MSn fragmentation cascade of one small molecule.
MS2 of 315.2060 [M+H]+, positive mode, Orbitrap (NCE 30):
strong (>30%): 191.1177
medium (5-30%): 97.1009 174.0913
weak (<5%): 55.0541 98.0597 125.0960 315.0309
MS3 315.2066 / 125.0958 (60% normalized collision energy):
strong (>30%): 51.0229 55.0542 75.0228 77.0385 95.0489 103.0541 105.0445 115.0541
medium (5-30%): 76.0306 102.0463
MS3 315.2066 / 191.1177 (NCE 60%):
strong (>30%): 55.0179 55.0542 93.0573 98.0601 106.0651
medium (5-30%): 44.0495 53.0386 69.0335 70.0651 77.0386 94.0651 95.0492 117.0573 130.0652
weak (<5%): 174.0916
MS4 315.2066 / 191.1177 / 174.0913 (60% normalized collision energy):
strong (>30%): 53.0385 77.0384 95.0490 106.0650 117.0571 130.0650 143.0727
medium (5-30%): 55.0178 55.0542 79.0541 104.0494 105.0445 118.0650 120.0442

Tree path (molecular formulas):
C19H27N2O2+, minus C11H14N2O gives C8H13O+
C19H27N2O2+, minus C8H12O gives C11H15N2O+, minus H3N gives C11H12NO+
1. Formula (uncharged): C19H26N2O2
2. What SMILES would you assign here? O=C(CC1CCCCC1)NCC1CC(=O)N(c2ccccc2)C1
